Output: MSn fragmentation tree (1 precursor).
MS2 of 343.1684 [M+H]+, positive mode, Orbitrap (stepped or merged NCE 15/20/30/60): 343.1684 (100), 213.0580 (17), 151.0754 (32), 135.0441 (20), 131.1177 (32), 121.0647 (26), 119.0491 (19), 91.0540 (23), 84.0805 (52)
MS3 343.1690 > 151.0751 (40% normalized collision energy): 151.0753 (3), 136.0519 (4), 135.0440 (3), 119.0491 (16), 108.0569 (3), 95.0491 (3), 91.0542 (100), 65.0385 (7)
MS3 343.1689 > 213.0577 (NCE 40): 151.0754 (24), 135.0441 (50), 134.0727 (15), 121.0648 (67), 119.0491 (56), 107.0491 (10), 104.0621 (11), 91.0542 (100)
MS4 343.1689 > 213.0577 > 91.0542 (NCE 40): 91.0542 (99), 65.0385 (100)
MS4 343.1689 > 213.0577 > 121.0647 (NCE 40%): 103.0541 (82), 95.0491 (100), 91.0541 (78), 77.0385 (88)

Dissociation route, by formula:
C16H27N2O4S+ -(C6H14N2O)-> C10H13O3S+ -(C3H6O3S)-> C7H7+
Question: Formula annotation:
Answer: C16H26N2O4S
Question: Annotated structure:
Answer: COc1cc(C(C)NCC2(O)CCN(C)C2)ccc1S(C)(=O)=O
